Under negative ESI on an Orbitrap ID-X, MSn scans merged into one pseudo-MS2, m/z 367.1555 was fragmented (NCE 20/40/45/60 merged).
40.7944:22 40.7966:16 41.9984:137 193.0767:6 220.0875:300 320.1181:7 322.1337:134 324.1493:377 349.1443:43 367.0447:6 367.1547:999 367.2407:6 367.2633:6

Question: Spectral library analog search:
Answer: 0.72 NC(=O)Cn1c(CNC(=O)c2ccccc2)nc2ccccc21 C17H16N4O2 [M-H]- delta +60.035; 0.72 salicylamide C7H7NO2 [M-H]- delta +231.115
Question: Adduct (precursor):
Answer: [M-H]-
Question: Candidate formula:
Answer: C23H20N4O
Question: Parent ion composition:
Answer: C23H19N4O-
Question: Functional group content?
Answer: amide, aniline nitrogen, benzene ring, pyridine
Question: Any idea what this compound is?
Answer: cFMS Receptor Inhibitor II
Question: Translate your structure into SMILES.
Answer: Cc1ccc(Nc2c(C(N)=O)cnc3cc(-c4ccncc4)ccc23)cc1C
